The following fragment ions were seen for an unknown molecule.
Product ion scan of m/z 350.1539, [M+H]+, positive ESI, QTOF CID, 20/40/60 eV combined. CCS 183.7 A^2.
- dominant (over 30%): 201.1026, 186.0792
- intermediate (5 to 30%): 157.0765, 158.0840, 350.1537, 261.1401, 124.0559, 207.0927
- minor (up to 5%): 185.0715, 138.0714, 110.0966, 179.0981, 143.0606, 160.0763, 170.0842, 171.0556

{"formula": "C17H23N3O3S", "smiles": "C=CCCCS(=O)(=O)NC(c1cccc(OC)c1)c1nccn1C"}
